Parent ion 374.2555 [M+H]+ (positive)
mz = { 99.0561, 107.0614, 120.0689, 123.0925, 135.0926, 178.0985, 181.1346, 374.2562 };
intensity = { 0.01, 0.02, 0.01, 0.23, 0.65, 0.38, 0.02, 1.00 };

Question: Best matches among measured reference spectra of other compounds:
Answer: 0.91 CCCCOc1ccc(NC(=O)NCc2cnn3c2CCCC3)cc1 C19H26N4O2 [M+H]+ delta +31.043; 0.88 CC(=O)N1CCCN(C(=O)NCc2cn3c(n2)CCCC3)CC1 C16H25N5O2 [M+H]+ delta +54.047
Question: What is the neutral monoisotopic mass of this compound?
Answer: 373.2478
Question: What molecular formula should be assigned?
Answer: C20H31N5O2
Question: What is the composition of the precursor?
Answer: C20H32N5O2+
Question: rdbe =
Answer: 8
Question: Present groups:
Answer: amide, urea, piperazine, imidazole
Question: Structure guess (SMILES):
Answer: CC(=O)N1CCN(C(=O)NCc2cnc3n2CCCC3)CC12CCCCC2
Question: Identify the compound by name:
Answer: 1-acetyl-N-({5H,6H,7H,8H-imidazo[1,2-a]pyridin-3-yl}methyl)-1,4-diazaspiro[5.5]undecane-4-carboxamide
Question: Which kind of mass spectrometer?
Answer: Bruker timsTOF Pro 2
Question: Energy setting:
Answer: 20/40/60 eV combined
Question: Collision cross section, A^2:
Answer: 186.0
